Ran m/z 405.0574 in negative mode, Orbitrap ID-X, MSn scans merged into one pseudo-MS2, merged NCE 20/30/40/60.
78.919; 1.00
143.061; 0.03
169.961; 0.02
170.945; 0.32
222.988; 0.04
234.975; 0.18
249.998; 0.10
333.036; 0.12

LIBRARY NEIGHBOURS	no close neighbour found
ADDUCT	[M-H]-
NEUTRAL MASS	406.0641
FORMULA	C17H19BrN4O3
FRAGMENTS	333.036 C14H14BrN4O-, 249.998 C10H9BrN3-, 170.945 C6H4BrO-, 78.919 Br-
SMILES	CC(Oc1ccc(Br)cc1)C(=O)Nc1cnn(CC(=O)NC2CC2)c1
